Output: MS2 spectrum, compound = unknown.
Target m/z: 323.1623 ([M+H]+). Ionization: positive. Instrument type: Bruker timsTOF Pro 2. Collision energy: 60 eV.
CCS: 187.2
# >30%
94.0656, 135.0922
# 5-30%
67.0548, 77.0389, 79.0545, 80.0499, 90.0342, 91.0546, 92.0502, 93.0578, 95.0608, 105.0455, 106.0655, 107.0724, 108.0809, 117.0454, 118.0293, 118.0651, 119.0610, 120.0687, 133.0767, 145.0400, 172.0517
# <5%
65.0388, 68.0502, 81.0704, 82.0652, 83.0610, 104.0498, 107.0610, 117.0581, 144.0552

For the [M+H]+ case the neutral comes to 323.1623 - 1.0073 = 322.1550 Da.
Of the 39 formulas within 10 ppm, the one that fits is C17H18N6O (+2.5 ppm, RDBE 12).
Which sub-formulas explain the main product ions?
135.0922 C8H11N2+, loss of C9H8N4O
120.0687 C7H8N2+, loss of C10H11N4O
118.0293 C7H4NO+, loss of C10H15N5
94.0656 C6H8N+, loss of C11H11N5O
93.0578 C6H7N+, loss of C11H12N5O
90.0342 C6H4N+, loss of C11H15N5O
77.0389 C6H5+, loss of C11H14N6O; phenyl
Bond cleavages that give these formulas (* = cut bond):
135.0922 *C1CCCc2c1cnn2C
120.0687 *C1CCCc2c1cnn2*
118.0293 *NC(=O)c1ccc(*)cc1
77.0389 *c1ccc(*)cc1
Confirmed: Cn1ncc2c1CCCC2NC(=O)c1ccc(-n2cncn2)cc1 (C17H18N6O).
Be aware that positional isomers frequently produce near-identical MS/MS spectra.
